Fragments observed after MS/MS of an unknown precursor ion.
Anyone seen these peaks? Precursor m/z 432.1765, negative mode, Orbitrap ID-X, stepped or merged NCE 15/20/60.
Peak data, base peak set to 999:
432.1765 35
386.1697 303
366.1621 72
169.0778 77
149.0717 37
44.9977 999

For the [M+HCOO]- case the neutral comes to 432.1765 - 44.9982 = 387.1783 Da.
Taking C18H24F3N3O3 from the 40 candidates at 5 ppm (+3.4 ppm error, RDBE 7).
Annotated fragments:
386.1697 C18H23F3N3O3-, loss of formic acid from the adduct (CH2O2)
366.1621 C18H22F2N3O3-, loss of CH3FO2
169.0778 C8H10FN2O-, loss of C11H15F2NO4
149.0717 C8H9N2O-, loss of C11H16F3NO4
It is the C18H24F3N3O3 compound drawn as c1occc1C(=O)N1CCC(NC(=O)C2CCCN(CC(F)(F)F)C2)CC1.
